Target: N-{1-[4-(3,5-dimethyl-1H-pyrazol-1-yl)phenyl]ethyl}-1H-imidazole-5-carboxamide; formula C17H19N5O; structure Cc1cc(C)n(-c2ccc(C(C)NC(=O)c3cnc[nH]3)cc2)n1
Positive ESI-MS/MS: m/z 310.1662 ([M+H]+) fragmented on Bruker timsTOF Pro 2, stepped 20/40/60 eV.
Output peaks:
strong (>30%): 95.0254 143.0734 154.0670 199.1230 242.1479
medium (5-30%): 142.0181 181.0770 224.1076
